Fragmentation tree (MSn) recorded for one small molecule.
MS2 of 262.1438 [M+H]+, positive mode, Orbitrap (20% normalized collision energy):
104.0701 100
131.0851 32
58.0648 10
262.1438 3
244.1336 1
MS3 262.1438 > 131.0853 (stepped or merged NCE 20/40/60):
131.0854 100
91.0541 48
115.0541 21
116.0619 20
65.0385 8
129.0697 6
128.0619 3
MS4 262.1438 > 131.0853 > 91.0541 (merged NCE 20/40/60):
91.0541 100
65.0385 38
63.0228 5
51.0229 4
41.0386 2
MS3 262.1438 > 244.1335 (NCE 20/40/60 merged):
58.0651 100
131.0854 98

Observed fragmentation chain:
C15H20NO3+ -(C5H9NO3)-> C10H11+ -(C3H4)-> C7H7+
C15H20NO3+ -(H2O)-> C15H18NO2+
formula	C15H19NO3
smiles	CCN(CC(=O)O)C(=O)Cc1ccc2c(c1)CCC2
